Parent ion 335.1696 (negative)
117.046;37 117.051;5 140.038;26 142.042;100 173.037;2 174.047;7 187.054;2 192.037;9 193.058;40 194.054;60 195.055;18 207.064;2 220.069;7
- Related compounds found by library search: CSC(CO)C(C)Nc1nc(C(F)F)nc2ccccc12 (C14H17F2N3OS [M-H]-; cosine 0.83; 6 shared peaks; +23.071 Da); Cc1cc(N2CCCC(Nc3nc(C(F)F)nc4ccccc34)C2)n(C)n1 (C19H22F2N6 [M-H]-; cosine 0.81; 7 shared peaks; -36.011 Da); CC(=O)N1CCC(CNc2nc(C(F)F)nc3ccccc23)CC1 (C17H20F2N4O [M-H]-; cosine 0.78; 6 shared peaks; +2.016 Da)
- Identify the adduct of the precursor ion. [M-H]-
- Formula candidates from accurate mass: C12H20N10O2 (-0.6 ppm), C17H22F2N4O (+2.1 ppm), C10H19F3N10 (+6.7 ppm); 31 CHNOPSFCl formulas within 10 ppm
- Proposed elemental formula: C17H22F2N4O
- Ring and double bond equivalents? 8
- Which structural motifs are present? tertiary amine; benzene ring; morpholine; pyrimidine
- Top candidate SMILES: CC1(C)CN(CCNc2nc(C(F)F)nc3ccccc23)CCO1
- MS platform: Bruker timsTOF Pro 2
- CE: 60 eV
- CCS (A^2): 181.7
